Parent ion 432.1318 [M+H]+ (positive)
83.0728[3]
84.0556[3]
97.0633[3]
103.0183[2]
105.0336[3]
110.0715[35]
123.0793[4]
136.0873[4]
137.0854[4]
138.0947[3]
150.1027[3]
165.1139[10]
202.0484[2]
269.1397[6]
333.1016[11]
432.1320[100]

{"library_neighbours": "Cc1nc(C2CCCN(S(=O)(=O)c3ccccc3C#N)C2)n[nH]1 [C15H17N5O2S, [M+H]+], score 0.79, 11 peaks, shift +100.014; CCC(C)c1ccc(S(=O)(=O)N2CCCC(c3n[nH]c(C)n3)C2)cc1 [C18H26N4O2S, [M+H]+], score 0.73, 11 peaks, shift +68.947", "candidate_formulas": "C11H26Cl2F3N7OS (-0.8 ppm), C17H20F3N5O3S (+1.5 ppm), C17H23FN3O7P (-2.9 ppm); 218 CHNOPSFCl formulas within 10 ppm", "formula": "C17H20F3N5O3S", "precursor_ion": "C17H21F3N5O3S+", "fragments": "333.1016 C15H17N4O3S+; 165.1139 C8H13N4+; 150.1027 C8H12N3+; 136.0873 C7H10N3+; 110.0715 C5H8N3+; 105.0336 C7H5O+; 84.0556 C3H6N3+; 83.0728 C5H9N+", "diagnostic_ions": "105.0336 = benzoyl", "smiles": "Cc1nc(C2CCCN(S(=O)(=O)c3ccc(C(=O)NCC(F)(F)F)cc3)C2)n[nH]1", "instrument": "Bruker timsTOF Pro 2", "collision_energy": "20/40/60 eV combined", "ccs": "203.9"}
